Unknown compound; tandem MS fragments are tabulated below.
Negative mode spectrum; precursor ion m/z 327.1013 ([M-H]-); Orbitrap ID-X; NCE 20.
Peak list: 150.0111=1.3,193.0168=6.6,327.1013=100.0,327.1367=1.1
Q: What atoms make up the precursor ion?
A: C17H16ClN4O-
Q: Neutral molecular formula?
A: C17H17ClN4O
Q: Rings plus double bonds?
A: 11
Q: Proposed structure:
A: C1CCC(c2ncc[nH]2)N(C(=O)c2cc3cc(Cl)ccc3[nH]2)C1
